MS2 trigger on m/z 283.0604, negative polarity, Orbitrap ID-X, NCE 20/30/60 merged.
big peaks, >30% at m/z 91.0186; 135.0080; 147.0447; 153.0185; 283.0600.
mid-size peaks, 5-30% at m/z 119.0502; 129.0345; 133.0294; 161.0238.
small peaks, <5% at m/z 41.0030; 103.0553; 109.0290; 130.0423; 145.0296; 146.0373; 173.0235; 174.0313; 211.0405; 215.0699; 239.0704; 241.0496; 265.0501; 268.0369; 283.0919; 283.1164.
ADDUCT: [M-H]-
FORMULA: C16H12O5
PRECURSOR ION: C16H11O5-
FRAGMENTS: 147.0447 C9H7O2-; 135.0080 C7H3O3-; 91.0186 C6H3O-
RDBE: 11
SMILES: O=C1C(=Cc2ccc(O)c(O)c2)COc2cc(O)ccc21
NAME: Sappanone a
REPORTED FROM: Biancaea sappan, Biancaea decapetala
